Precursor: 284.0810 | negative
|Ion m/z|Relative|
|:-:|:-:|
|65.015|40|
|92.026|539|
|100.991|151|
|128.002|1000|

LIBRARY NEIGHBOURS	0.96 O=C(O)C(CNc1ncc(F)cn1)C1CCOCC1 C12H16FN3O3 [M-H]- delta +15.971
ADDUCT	[M-H]-
NEUTRAL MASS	285.0880
FORMULA	C12H16ClN3O3
FRAGMENTS	128.002 C4H3ClN3-, 92.026 C4H2N3-
GROUPS	carboxylic acid, pyrimidine, aryl chloride
SMILES	O=C(O)C(CNc1ncc(Cl)cn1)C1CCOCC1
INSTRUMENT	Bruker timsTOF Pro 2
COLLISION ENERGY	60 eV
CCS	168.2
